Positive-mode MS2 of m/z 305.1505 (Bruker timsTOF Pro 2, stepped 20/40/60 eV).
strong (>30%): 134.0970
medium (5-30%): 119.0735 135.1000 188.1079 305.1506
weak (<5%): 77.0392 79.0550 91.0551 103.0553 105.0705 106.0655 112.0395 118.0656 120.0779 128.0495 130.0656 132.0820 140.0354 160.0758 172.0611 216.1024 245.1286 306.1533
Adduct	[M+H]+
Formula	C16H20N2O4
Smiles	O=C(NCC(=O)OC)C1CC(=O)N(c2ccc(CC)cc2)C1
Name	methyl 2-{[1-(4-ethylphenyl)-5-oxopyrrolidin-3-yl]formamido}acetate
